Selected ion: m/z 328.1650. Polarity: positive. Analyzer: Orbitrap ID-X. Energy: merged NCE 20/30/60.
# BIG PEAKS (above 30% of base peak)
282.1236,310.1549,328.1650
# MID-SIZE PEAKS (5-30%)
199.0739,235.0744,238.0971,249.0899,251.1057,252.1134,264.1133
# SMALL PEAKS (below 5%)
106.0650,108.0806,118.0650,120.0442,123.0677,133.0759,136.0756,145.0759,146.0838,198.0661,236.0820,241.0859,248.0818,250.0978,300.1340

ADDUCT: [M+H]+
PRECURSOR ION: C18H22N3O3+
FORMULA: C18H21N3O3
SMILES: CCOc1ccccc1NC(=O)c1cc(C2CCOCC2)ncn1
